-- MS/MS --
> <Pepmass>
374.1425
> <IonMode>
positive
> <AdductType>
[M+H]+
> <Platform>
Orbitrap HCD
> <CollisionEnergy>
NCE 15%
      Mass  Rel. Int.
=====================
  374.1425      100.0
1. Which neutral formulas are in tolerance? C11H22F6N3O2P (-0.4 ppm), C20H21ClFN3O (-1.3 ppm), C21H19N5S (-2.4 ppm), C14H25F2NO6S (-4.9 ppm); 43 CHNOPSFCl formulas within 5 ppm
2. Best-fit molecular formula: C20H21ClFN3O
